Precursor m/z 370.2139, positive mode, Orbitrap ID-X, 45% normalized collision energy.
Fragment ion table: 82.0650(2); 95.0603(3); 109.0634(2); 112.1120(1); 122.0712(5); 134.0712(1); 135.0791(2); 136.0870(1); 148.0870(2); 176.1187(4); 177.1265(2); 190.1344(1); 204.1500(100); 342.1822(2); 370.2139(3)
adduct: [M+H]+
formula: C21H27N3O3
name: Pirodavir
smiles: c1(N2CCC(CCOc3ccc(C(=O)OCC)cc3)CC2)ccc(C)nn1
